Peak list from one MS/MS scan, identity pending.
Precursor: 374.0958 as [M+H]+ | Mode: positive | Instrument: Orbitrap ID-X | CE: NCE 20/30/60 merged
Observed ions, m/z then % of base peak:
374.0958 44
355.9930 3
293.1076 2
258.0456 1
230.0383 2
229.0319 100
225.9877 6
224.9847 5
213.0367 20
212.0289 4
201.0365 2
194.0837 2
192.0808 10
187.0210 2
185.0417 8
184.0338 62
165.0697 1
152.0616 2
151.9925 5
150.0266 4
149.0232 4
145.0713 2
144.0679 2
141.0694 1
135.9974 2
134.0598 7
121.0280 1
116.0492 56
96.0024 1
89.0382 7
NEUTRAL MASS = 373.0885
PRECURSOR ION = C21H16N3O2S+
FORMULA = C21H15N3O2S
RDBE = 16
GROUPS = nitrile; sulfonamide; benzene ring
SMILES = N#Cc1ccccc1CN1N=C(c2ccccc2)c2ccccc2S1(=O)=O
